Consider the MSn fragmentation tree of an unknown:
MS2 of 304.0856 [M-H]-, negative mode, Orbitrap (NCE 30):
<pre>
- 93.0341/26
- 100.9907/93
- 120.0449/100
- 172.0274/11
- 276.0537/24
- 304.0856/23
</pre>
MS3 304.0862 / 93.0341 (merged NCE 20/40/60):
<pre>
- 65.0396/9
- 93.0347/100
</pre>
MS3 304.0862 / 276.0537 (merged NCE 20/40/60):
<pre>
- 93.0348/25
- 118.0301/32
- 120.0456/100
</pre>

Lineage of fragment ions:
C15H15ClN3O2-, minus C9H10ClN3O gives C6H5O-
C15H15ClN3O2-, minus C2H4 gives C13H11ClN3O2-
1. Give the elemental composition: C15H16ClN3O2
2. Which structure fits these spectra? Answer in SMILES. CC(C(=O)NC1CCOc2ccccc21)n1cc(Cl)cn1
